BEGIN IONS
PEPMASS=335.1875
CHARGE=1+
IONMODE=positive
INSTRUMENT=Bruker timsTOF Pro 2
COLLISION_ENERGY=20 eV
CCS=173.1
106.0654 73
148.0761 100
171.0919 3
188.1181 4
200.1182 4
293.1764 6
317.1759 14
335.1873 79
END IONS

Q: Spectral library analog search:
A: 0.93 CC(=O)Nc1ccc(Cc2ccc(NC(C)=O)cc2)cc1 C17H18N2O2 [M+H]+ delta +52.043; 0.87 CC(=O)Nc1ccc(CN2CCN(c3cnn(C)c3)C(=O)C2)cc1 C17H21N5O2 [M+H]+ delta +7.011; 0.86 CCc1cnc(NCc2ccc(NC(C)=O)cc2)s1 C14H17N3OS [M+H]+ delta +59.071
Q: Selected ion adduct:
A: [M+H]+
Q: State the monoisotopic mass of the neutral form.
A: 334.1794
Q: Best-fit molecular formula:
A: C20H22N4O
Q: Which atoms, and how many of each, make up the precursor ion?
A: C20H23N4O+
Q: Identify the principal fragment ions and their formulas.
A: 317.1759 C20H21N4+; 293.1764 C18H21N4+; 200.1182 C12H14N3+; 148.0761 C9H10NO+; 106.0654 C7H8N+
Q: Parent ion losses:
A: H2O (water) to 317.1759, C2H2O (ketene) to 293.1764
Q: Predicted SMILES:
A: CC(=O)Nc1ccc(CNCCc2ccc(-n3cccn3)cc2)cc1
